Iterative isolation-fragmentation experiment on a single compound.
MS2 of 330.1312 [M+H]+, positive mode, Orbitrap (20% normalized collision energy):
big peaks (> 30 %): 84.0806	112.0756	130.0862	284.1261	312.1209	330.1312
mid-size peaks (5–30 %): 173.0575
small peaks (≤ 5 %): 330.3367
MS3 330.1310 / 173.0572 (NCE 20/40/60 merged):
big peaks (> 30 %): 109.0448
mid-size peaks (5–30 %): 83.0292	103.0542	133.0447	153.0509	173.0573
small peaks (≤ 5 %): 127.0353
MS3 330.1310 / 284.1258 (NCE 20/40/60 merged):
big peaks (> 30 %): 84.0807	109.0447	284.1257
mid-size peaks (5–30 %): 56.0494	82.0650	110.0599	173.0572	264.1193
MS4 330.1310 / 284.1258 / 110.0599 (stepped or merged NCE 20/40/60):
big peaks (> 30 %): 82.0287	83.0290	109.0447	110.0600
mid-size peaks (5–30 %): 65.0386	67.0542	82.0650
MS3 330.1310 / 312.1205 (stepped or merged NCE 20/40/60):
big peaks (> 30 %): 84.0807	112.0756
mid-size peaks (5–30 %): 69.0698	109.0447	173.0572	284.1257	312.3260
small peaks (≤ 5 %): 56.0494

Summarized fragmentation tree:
C16H19F3NO3+, minus C7H11NO3 gives C9H8F3+
C16H19F3NO3+, minus CH2O2 gives C15H17F3NO+, minus C9H9F3 gives C6H8NO+
C16H19F3NO3+, minus H2O gives C16H17F3NO2+
- Formula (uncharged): C16H18F3NO3
- Annotated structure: O=C(O)C1CCCN(C(=O)CC(c2ccccc2)C(F)(F)F)C1
